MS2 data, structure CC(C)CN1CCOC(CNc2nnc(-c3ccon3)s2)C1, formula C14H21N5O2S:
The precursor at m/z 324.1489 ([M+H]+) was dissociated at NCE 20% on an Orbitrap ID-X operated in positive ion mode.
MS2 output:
100.1119 2 C6H14N+
154.1224 17 C9H16NO+
156.1380 11 C9H18NO+
207.0333 10 C8H7N4OS+
225.0437 3 C8H9N4O2S+
324.1482 100 C14H22N5O2S+
